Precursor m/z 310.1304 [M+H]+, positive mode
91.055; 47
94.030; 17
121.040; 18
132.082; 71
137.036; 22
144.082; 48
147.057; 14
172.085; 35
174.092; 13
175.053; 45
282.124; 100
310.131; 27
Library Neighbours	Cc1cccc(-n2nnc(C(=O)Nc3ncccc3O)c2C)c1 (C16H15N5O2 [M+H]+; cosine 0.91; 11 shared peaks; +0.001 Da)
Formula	C16H15N5O2
Precursor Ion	C16H16N5O2+
Smiles	Cc1ccc(-n2nnc(C(=O)Nc3ncccc3O)c2C)cc1
Instrument	Bruker timsTOF Pro 2
Collision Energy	20/40/60 eV combined
Ccs	177.3
